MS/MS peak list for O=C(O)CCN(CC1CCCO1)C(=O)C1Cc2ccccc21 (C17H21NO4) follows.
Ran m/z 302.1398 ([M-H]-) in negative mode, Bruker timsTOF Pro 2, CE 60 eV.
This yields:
Strong [30-100%]	144.0451,130.0424
Medium [5-30%]	131.0499,146.0614,77.0396,103.0553,158.0602,117.0336,115.0551,91.0552,143.0501
Weak [0-5%]	184.0761,116.0504,126.0348,166.0669,140.0501,156.0432,147.0439,128.0489,182.0963
